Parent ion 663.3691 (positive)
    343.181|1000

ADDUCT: [2M+Na]+
FORMULA: C18H25FN2O2
INSTRUMENT: Bruker timsTOF Pro 2
COLLISION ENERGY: 20 eV
CCS: 262.8
